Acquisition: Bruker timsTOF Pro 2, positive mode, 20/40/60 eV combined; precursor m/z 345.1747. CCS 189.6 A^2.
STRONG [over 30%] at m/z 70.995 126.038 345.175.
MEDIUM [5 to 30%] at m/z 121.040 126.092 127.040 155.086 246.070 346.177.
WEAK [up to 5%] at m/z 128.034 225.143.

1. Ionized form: [M+H]+
2. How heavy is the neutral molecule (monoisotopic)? 344.1671
3. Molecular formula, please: C18H24N4OS
4. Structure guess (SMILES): CCc1nc(CNc2ccc(C(=O)N3CCC(C)CC3)cn2)cs1
5. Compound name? N-[(2-ethyl-1,3-thiazol-4-yl)methyl]-5-(4-methylpiperidine-1-carbonyl)pyridin-2-amine
